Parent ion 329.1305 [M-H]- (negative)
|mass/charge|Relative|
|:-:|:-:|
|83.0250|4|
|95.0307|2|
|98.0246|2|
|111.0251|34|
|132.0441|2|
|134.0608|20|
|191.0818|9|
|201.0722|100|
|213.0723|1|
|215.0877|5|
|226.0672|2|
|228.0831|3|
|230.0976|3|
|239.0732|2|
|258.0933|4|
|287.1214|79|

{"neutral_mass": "330.1380", "candidate_formulas": "C18H19FN2O3 (-0.6 ppm), C10H21ClF2N6O2 (-1.5 ppm), C13H22N4O4S (+4.8 ppm), C8H20F2N8O2S (-6.1 ppm); 58 CHNOPSFCl formulas within 10 ppm", "formula": "C18H19FN2O3", "neutral_losses": "C2H2O (ketene) to 287.1214", "smiles": "CC(=O)NCC(=O)NCc1ccc(Oc2ccc(F)cc2)c(C)c1", "instrument": "Bruker timsTOF Pro 2", "collision_energy": "40 eV", "ccs": "189.9"}
